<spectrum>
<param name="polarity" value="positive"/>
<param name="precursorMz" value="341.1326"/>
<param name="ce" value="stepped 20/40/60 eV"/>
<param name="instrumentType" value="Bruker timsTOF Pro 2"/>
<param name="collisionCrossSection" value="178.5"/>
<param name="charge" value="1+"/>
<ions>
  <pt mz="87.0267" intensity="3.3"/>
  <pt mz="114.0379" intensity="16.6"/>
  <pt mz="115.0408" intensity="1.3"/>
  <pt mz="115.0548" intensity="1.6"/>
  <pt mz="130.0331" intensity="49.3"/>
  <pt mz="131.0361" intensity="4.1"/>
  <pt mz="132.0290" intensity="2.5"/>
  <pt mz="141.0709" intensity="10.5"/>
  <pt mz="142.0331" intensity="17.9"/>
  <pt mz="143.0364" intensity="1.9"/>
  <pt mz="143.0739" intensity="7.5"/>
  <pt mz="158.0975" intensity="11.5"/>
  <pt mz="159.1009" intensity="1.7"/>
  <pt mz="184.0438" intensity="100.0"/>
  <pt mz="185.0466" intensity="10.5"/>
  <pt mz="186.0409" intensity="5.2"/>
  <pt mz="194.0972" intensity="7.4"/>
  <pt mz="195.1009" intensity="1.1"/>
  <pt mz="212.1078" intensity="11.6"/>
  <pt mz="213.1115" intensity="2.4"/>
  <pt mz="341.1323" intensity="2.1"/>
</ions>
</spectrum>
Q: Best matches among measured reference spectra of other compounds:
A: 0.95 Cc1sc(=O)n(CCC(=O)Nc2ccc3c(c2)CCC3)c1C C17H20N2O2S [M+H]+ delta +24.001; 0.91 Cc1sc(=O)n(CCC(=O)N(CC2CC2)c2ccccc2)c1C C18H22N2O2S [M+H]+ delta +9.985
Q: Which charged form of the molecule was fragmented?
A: [M+H]+
Q: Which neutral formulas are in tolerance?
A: C19H20N2O2S (+2.3 ppm), C18H25ClO2S (-3.1 ppm), C16H21F5S (-9.1 ppm), C13H25O8P (-9.9 ppm); 70 CHNOPSFCl formulas within 10 ppm
Q: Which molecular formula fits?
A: C19H20N2O2S
Q: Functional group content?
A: amide; benzene ring; thiazole
Q: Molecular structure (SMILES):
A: Cc1ccc2ccccc2c1NC(=O)CCn1c(C)c(C)sc1=O
